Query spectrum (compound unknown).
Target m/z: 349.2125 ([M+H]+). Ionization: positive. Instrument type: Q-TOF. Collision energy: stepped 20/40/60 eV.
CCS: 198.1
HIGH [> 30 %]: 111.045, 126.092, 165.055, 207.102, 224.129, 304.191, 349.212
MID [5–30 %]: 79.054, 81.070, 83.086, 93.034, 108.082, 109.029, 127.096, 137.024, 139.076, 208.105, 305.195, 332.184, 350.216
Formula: C19H28N2O4
Smiles: C1CC(C(N)=O)CCC1NC(=O)c1ccc(OCCC)c(OCC)c1
